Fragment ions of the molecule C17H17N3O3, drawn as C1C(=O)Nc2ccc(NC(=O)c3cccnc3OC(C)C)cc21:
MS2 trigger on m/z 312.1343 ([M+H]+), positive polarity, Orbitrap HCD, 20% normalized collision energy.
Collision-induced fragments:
Major, > 30 % at m/z 140.0343; 182.0815; 252.0772; 270.0878.
Moderate, 5–30 % at m/z 122.0238.
Minor, ≤ 5 % at m/z 164.0710; 294.1244.
